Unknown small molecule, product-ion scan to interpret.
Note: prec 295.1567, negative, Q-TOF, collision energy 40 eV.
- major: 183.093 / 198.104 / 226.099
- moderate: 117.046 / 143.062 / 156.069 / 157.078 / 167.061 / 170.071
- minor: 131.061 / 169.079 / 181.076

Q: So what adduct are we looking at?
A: [M-H]-
Q: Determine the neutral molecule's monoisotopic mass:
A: 296.1637
Q: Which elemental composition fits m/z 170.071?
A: C10H8N3-
Q: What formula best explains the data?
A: C17H20N4O
Q: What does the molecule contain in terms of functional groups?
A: amide; nitrile; benzene ring; piperidine; imidazole
Q: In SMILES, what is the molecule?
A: c12ccccc1[nH]c(C1CCCCN1C(=O)C(C)(C)C#N)n2
